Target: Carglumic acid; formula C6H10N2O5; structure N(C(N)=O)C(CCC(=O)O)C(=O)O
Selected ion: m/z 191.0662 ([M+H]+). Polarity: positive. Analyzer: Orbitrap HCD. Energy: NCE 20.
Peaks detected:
<mz>84.0442 102.0548 130.0498 145.0607 148.0604 173.0561</mz>
<ab>67.1 39.6 100.0 2.0 32.7 2.4</ab>
<label>"C4H6NO+" "C4H8NO2+" "C5H8NO3+" "C5H9N2O3+" "C5H10NO4+" "C6H9N2O4+"</label>
